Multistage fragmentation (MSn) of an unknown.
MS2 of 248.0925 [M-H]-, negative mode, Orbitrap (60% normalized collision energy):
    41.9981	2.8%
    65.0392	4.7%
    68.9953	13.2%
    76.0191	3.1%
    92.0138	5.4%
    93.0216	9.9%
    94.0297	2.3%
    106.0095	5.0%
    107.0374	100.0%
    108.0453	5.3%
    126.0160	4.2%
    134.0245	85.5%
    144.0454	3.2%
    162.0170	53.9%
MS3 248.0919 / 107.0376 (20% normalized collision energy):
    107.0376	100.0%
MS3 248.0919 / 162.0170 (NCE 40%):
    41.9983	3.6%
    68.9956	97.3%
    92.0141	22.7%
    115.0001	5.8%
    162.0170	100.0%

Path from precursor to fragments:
C13H14NO4-, minus C7H9O3 gives C6H5NO-
Which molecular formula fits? C13H15NO4. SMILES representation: COc1ccccc1N1CC(C(=O)O)CCC1=O. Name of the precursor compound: 1-(2-methoxyphenyl)-6-oxopiperidine-3-carboxylic acid.
